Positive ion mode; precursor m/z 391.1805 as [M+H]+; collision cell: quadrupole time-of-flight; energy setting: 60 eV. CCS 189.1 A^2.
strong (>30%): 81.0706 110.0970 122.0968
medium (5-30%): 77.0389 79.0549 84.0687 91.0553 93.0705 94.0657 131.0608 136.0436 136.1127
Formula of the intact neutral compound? C19H26N4O3S. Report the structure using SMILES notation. CCS(=O)(=O)NCCN1CC2CCCC2(c2nc(-c3ccccc3)no2)C1.
